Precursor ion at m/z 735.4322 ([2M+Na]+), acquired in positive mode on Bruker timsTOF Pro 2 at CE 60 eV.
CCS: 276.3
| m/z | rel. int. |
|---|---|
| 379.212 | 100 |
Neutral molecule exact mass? 356.2212. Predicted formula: C20H28N4O2. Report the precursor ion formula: C40H56N8NaO4+.
